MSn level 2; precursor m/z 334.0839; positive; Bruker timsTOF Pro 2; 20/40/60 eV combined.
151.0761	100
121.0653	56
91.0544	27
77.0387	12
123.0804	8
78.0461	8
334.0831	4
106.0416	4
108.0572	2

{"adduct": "[M+H]+", "formula": "C13H14F3N3O2S", "precursor_ion": "C13H15F3N3O2S+", "diagnostic_ions": "91.0544 = benzyl/tropylium; 77.0387 = phenyl", "smiles": "COc1ccc(OC)c(CNc2nnc(CC(F)(F)F)s2)c1"}
